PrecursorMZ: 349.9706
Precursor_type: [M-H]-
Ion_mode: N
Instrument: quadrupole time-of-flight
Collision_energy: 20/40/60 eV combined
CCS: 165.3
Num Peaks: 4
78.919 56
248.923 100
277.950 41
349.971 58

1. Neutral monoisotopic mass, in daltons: 350.9776
2. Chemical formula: C11H14BrNO5S
3. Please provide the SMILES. COc1cc(Br)cc(S(=O)(=O)N(C)C(C)C(=O)O)c1
4. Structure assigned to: 2-(N-methyl-3-bromo-5-methoxybenzenesulfonamido)propanoic acid
